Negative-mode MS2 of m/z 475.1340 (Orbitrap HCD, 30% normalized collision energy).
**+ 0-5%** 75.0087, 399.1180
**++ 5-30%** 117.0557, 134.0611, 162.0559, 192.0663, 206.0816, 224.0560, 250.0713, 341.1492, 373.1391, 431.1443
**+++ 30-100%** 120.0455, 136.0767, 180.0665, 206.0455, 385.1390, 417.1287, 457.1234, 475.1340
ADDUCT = [M-H]-
NEUTRAL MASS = 476.1431
PRECURSOR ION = C22H23N2O10-
FRAGMENTS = 457.1234 C22H21N2O9-, 417.1287 C20H21N2O8-, 385.1390 C20H21N2O6-, 206.0455 C10H8NO4-, 180.0665 C9H10NO3-
NEUTRAL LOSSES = H2O (water) to 457.1234
FORMULA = C22H24N2O10
RDBE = 12
CLASS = Carboxylic acids and derivatives / Tetracarboxylic acids and derivatives
GROUPS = carboxylic acid; aniline nitrogen; benzene ring
SMILES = O=C(O)CN(CC(=O)O)c1ccccc1OCCOc1ccccc1N(CC(=O)O)CC(=O)O
NAME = BAPTA
